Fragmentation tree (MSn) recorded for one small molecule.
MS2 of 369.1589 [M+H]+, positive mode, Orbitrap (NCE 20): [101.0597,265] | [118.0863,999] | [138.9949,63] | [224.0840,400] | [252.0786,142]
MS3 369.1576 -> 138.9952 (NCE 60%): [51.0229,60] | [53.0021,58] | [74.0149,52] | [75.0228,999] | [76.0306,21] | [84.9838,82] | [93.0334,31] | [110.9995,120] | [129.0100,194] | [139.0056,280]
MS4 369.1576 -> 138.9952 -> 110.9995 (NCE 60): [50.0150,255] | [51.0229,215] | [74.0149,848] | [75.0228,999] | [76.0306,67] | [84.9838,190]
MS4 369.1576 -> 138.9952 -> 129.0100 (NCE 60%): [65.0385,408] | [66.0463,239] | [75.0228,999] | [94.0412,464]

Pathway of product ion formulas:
C18H26ClN2O4+ -(C11H22N2O3)-> C7H4ClO+ -(CO)-> C6H4Cl+
FORMULA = C18H25ClN2O4
SMILES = COC(=O)CCCNC(=O)C(CC(C)C)NC(=O)c1ccc(Cl)cc1
